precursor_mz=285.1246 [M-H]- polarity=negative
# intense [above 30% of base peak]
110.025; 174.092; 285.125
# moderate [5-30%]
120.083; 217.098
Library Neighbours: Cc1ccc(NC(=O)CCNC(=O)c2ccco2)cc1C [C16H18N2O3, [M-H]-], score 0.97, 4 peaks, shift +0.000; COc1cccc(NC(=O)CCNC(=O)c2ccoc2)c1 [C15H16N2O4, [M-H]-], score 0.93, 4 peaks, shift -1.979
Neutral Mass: 286.1317
Formula: C16H18N2O3
Fragments: 217.098 C12H13N2O2-; 174.092 C11H12NO-; 120.083 C8H10N-; 110.025 C5H4NO2-
Rdbe: 9
Smiles: Cc1cc(C)cc(NC(=O)CCNC(=O)c2ccco2)c1
Instrument: Bruker timsTOF Pro 2
Collision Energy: 20 eV
Ccs: 172.8
